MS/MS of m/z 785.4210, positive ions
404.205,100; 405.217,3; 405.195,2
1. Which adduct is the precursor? [2M+Na]+
2. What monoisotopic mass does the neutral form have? 381.2165
3. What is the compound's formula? C21H27N5O2
4. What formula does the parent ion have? C42H54N10NaO4+
5. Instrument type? Bruker timsTOF Pro 2
6. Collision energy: 20 eV
7. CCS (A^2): 284.4
